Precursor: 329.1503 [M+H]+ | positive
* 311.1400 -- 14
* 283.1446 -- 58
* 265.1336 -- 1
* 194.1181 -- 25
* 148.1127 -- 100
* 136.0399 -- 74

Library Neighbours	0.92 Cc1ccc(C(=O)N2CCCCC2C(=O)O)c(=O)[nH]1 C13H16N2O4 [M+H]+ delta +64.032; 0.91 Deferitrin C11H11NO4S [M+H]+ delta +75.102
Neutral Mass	328.1423
Candidate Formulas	C18H20N2O4 (+2.2 ppm), C10H25ClN6O2S (-5.5 ppm), C11H25FN4O2S2 (+8.3 ppm); 50 CHNOPSFCl formulas within 10 ppm
Formula	C18H20N2O4
Neutral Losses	H2O (water) to 311.1400; CH2O2 (formic acid (or H2O + CO)) to 283.1446
Groups	carboxylic acid, amide, benzene ring, pyridine
Smiles	CCN(C(=O)c1ccc(C)[nH]c1=O)C(Cc1ccccc1)C(=O)O
Name	2-[N-ethyl-1-(6-methyl-2-oxo-1,2-dihydropyridin-3-yl)formamido]-3-phenylpropanoic acid
Instrument	Bruker timsTOF Pro 2
Collision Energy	20 eV
Ccs	262.2
